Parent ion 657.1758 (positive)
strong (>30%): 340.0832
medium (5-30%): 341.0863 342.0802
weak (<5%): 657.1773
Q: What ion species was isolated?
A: [2M+Na]+
Q: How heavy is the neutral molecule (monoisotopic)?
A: 317.0931
Q: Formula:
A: C16H16ClN3O2
Q: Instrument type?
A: Bruker timsTOF Pro 2
Q: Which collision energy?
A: 20/40/60 eV combined
Q: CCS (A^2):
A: 268.1
